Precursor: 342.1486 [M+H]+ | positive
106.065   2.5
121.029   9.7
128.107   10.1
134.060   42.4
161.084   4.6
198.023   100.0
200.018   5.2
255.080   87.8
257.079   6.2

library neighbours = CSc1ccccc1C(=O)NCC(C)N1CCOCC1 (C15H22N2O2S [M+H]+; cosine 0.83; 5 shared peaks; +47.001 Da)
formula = C15H23N3O4S
smiles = N(C)S(=O)(=O)c1ccc(C(=O)NC(C)CN2CCOCC2)cc1
instrument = Bruker timsTOF Pro 2
collision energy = 40 eV
ccs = 186.4
